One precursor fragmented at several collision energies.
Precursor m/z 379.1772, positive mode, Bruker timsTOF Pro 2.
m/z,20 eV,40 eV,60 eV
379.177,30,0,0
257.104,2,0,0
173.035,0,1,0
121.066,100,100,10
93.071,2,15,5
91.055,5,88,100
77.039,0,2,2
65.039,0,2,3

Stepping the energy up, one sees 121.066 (C8H9O+) lose its lead to 91.055 (C7H7+).
What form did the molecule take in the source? [M+H]+. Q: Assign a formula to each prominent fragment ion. 121.066 C8H9O+; 93.071 C7H9+; 91.055 C7H7+. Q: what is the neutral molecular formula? C21H22N4O3. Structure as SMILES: C1CN(Cc2ccccc2OC)CCN1C(=O)c1cccc(-c2nnco2)c1.
